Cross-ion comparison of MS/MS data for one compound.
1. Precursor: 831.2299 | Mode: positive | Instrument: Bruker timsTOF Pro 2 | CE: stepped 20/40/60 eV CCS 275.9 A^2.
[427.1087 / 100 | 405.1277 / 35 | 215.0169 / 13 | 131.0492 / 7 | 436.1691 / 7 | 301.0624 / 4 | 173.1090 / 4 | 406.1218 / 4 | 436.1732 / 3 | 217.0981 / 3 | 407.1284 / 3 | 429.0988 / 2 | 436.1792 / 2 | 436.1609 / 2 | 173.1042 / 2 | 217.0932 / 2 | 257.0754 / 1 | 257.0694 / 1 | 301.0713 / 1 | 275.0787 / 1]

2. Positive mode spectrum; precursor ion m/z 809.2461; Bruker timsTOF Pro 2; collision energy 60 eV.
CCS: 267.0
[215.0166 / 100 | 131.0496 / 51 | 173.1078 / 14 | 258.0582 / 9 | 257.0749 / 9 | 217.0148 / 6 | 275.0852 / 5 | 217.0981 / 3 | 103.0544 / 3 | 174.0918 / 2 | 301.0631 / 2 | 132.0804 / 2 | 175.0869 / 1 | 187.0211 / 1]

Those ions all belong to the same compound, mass 404.1203 from 831.2299 as [2M+Na]+; 404.1194 from 809.2461 as [2M+H]+.
Question: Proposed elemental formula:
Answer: C23H20N2O3S
Question: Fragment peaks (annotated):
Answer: from the [2M+Na]+ precursor, 427.1087 C23H20N2NaO3S+, 131.0492 C9H7O+
Question: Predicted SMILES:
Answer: O=C1CC(c2ccccc2)N(C(=O)c2cc3c(s2)-c2ccccc2OC3)CCN1
